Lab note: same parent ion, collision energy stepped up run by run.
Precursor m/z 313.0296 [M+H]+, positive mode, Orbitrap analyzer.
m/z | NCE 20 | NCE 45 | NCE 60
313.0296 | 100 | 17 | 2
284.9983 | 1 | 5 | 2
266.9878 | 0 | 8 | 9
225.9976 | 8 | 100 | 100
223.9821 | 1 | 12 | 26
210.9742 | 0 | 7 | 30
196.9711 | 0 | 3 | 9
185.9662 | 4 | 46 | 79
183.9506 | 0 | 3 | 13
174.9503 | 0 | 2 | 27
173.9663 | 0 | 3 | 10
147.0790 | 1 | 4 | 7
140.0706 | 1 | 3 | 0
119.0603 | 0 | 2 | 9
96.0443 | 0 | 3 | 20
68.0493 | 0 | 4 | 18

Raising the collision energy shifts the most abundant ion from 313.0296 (C11H14BrN4O2+) to 225.9976 (C8H9BrN3+).
Assigned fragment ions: 225.9976 C8H9BrN3+; 223.9821 C8H7BrN3+; 185.9662 C5H5BrN3+; 183.9506 C5H3BrN3+; 96.0443 C5H6NO+; 68.0493 C4H6N+
Predicted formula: C11H13BrN4O2
Structural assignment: N1(c2ncc(Br)cn2)CCC(N2CCOC2=O)C1
